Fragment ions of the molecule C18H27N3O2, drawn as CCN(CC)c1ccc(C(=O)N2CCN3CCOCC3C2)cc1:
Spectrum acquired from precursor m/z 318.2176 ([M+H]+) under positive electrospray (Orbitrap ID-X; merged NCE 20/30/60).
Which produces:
105.0697, 0.05 (C8H9+); 112.0756, 0.04 (C6H10NO+); 119.0729, 0.04 (C8H9N+); 120.0806, 0.05 (C8H10N+); 133.0886, 0.08 (C9H11N+); 148.0756, 0.11 (C9H10NO+); 176.1070, 1.00 (C11H14NO+); 318.2174, 0.11 (C18H28N3O2+)
